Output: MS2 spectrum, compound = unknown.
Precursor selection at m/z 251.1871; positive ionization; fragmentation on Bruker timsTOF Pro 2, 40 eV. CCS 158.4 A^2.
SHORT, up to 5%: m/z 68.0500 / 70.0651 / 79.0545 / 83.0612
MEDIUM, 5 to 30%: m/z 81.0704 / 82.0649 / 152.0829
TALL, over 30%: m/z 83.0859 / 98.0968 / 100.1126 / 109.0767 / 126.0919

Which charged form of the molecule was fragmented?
[M+H]+
Which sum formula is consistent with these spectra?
C13H22N4O
Top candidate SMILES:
c1(CCNC(=O)N2CCCCCC2)cnn(C)c1
